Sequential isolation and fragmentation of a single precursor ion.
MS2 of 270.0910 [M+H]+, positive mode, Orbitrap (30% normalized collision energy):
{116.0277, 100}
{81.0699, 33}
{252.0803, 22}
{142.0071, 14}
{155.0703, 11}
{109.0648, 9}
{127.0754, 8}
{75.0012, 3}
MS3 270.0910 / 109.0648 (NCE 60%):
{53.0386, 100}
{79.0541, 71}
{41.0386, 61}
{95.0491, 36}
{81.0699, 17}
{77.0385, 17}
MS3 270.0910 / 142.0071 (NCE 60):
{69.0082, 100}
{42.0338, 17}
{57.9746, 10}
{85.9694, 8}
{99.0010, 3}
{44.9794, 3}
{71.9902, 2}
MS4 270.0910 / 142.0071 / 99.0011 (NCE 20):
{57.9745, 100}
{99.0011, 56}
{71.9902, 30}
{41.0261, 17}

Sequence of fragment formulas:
C11H16N3O3S+, minus C4H7N3O2S gives C7H9O+
C11H16N3O3S+, minus C7H12O2 gives C4H4N3OS+, minus CHNO gives C3H3N2S+
{"formula": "C11H15N3O3S", "smiles": "C1CCCC(C(=O)Nc2nnc(C)s2)C1C(=O)O"}
